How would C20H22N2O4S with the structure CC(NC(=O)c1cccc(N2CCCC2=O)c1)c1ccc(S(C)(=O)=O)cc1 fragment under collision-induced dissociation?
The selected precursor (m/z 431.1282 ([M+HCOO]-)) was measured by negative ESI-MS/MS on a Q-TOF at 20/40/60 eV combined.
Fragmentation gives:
>30%: 385.124 [C20H21N2O4S-] 307.111
5-30%: 155.019 [C7H7O2S-]
<5%: 224.037 [C10H10NO3S-] 78.987 [CH3O2S-]
